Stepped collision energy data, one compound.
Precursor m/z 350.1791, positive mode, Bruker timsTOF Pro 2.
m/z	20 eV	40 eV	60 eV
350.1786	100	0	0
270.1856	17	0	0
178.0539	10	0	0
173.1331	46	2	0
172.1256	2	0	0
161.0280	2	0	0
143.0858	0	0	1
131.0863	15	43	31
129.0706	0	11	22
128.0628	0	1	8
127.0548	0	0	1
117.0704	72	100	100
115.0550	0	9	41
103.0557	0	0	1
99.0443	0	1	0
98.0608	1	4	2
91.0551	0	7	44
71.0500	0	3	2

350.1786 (C19H28NO3S+) dominates at low energy and 117.0704 (C9H9+) at high energy.
- How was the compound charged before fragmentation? [M+H]+
- Main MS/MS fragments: 270.1856 C18H24NO+, 173.1331 C13H17+, 131.0863 C10H11+, 129.0706 C10H9+, 117.0704 C9H9+, 115.0550 C9H7+, 91.0551 C7H7+
- Formula: C19H27NO3S
- Annotation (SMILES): CC(C)C1CC(CNC(=O)C2(S(C)(=O)=O)CCC2)c2ccccc21
